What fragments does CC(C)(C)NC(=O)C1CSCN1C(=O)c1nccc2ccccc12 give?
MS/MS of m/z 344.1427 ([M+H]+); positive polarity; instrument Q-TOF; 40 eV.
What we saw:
104.017 (2), 128.050 (100), 146.061 (4), 156.045 (24), 185.072 (23), 210.079 (6), 243.060 (22), 271.055 (6)
Ion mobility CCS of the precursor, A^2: 181.4
